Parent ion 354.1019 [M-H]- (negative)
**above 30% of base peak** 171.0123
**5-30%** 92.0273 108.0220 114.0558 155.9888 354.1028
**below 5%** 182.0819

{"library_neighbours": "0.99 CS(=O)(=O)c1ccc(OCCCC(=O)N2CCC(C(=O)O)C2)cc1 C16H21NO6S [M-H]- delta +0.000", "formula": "C16H21NO6S", "fragments": "171.0123 C7H7O3S-, 155.9888 C6H4O3S-, 114.0558 C5H8NO2-, 108.0220 C6H4O2-, 92.0273 C6H4O-", "smiles": "CS(=O)(=O)c1ccc(OCCCC(=O)N2CCCC2C(=O)O)cc1", "name": "1-[4-(4-methanesulfonylphenoxy)butanoyl]pyrrolidine-2-carboxylic acid", "instrument": "Bruker timsTOF Pro 2", "collision_energy": "stepped 20/40/60 eV", "ccs": "180.5"}
